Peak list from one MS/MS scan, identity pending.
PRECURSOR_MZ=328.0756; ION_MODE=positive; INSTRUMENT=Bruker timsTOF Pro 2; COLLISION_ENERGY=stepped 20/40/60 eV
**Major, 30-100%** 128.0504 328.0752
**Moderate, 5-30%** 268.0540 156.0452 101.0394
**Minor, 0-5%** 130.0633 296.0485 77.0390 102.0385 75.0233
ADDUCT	[M+H]+
FORMULA	C16H13N3O3S
GROUPS	ester; amide; methoxy; benzene ring; pyridine; thiazole
SMILES	COC(=O)Cc1csc(NC(=O)c2ccc3ccccc3n2)n1
